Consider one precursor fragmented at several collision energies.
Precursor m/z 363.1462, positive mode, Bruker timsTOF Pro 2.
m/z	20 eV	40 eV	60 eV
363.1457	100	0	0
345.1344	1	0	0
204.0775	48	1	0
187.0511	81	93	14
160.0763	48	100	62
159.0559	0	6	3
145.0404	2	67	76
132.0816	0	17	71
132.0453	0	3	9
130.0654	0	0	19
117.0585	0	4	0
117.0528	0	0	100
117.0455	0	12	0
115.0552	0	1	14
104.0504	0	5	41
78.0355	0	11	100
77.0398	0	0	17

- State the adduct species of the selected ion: [M+H]+
- Formula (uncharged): C20H18N4O3
- Annotated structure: Cc1onc(-c2ccccn2)c1C(=O)NC1CC(=O)N(c2ccccc2)C1
